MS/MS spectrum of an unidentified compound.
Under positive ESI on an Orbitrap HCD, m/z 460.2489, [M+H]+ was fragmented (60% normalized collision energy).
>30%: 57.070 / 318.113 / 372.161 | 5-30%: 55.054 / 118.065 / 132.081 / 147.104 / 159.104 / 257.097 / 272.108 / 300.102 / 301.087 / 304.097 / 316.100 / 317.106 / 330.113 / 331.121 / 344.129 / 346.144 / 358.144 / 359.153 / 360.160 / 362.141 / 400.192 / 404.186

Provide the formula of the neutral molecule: C29H33NO4. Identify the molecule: Trifarotene. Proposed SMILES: CC(C)(C)c1cc(-c2cc(-c3ccc(C(=O)O)cc3)ccc2OCCO)ccc1N1CCCC1.
